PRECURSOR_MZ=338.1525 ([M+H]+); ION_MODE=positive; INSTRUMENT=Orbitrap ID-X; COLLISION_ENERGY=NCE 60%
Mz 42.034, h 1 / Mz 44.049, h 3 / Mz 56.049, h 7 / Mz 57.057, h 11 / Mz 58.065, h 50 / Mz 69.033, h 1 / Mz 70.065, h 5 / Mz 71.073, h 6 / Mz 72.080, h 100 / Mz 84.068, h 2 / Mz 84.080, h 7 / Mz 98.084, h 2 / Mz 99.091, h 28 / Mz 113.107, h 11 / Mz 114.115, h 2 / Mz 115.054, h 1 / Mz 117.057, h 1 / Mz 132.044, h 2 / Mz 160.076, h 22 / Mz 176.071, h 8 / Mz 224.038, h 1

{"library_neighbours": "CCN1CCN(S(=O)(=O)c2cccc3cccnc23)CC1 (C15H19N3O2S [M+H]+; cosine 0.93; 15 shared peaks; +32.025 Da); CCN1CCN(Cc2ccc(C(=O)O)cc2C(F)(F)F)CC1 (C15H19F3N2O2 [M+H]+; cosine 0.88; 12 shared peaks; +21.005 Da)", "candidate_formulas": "C17H16FN7 (+0.3 ppm), C16H23N3O3S (-2.3 ppm), C24H19NO (-4.3 ppm), C9H23N9OS2 (-4.4 ppm); 24 CHNOPSFCl formulas within 5 ppm", "formula": "C16H23N3O3S", "precursor_ion": "C16H24N3O3S+", "fragments": "160.076 C10H10NO+, 113.107 C6H13N2+, 99.091 C5H11N2+, 84.080 C5H10N+, 72.080 C4H10N+, 58.065 C3H8N+, 57.057 C3H7N+, 56.049 C3H6N+", "rdbe": "7", "smiles": "CCN1CCN(S(=O)(=O)c2ccc(N3CCCC3=O)cc2)CC1", "name": "1-{4-[(4-ethyl-1-piperazinyl)sulfonyl]phenyl}-2-pyrrolidinone"}
